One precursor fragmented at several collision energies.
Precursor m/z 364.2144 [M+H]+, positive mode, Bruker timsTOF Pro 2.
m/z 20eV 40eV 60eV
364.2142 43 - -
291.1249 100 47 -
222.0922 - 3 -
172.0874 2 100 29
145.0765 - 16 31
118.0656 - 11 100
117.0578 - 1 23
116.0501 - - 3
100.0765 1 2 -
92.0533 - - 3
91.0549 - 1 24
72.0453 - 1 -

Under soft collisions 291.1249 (C17H15N4O+) leads; under hard collisions 118.0656 (C8H8N+) leads.
1. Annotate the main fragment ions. 291.1249 C17H15N4O+, 172.0874 C10H10N3+, 145.0765 C9H9N2+, 118.0656 C8H8N+, 117.0578 C8H7N+, 91.0549 C7H7+
2. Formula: C21H25N5O
3. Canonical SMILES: CCN(CC)C(=O)c1ccc(NCc2ccc(-n3cncn3)c(C)c2)cc1
